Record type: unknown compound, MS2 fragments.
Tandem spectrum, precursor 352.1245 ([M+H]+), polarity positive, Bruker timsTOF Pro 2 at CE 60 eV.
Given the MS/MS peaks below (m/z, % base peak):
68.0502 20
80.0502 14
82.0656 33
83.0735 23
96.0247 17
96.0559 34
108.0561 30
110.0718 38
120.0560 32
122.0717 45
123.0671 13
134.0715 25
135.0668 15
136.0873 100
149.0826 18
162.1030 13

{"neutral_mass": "351.1165", "precursor_ion": "C15H19FN5O2S+", "fragments": "136.0873 C7H10N3+; 122.0717 C6H8N3+; 110.0718 C5H8N3+; 96.0559 C4H6N3+; 82.0656 C5H8N+", "formula": "C15H18FN5O2S", "rdbe": "9", "groups": "sulfonamide; pyridine; piperidine; aryl fluoride", "smiles": "O=S(=O)(c1cncc(F)c1)N1CCCC(c2nncn2C2CC2)C1"}
